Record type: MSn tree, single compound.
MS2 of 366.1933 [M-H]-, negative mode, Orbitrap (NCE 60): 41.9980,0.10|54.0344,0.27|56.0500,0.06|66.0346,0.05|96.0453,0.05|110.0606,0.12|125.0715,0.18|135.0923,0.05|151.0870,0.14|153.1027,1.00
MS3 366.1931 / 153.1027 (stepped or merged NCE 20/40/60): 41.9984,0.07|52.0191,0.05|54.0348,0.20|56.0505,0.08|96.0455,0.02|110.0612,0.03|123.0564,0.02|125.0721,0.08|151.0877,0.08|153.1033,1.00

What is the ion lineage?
C20H24N5O2-, minus C12H11N3O gives C8H13N2O-
1. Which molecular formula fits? C20H25N5O2
2. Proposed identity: N1-[(1-benzyl-1H-pyrazol-4-yl)methyl]-N2-cyclopropylpyrrolidine-1,2-dicarboxamide
3. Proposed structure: O=C(NC1CC1)C1CCCN1C(=O)NCc1cnn(Cc2ccccc2)c1
